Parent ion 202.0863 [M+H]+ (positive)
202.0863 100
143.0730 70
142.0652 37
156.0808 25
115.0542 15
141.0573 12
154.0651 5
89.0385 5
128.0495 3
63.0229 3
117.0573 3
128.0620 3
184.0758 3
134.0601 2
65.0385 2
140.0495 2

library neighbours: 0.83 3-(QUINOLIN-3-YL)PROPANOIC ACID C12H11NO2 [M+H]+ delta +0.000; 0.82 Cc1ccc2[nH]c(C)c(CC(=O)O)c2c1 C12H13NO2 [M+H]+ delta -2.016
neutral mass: 201.0790
formula: C12H11NO2
fragments: 156.0808 C11H10N+; 143.0730 C10H9N+; 142.0652 C10H8N+
neutral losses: CH2O2 (formic acid (or H2O + CO)) to 156.0808; C2H4O2 (acetic acid) to 142.0652
rdbe: 8
smiles: O=C(O)CCc1ccc2cccnc2c1
name: 3-(quinolin-7-yl)propanoic acid
instrument: Orbitrap ID-X, MSn scans merged into one pseudo-MS2
collision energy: stepped or merged NCE 15/20/40/45/60
